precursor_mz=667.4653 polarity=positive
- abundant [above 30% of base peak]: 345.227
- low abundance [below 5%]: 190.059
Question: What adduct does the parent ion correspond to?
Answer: [2M+Na]+
Question: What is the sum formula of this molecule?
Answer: C17H30N4O2
Question: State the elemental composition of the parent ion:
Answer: C34H60N8NaO4+
Question: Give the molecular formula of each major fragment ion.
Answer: 190.059 C7H9N3NaO2+
Question: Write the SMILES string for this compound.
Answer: COCCn1cc(NC(=O)N2CCCC(C(C)(C)C)CC2)cn1
Question: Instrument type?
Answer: Bruker timsTOF Pro 2
Question: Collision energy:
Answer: 60 eV
Question: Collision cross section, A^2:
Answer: 254.7
